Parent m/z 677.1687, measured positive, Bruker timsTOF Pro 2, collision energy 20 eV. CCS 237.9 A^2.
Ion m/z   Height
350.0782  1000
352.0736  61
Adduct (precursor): [2M+Na]+. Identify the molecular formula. C13H17N3O5S. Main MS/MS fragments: 350.0782 C13H17N3NaO5S+.
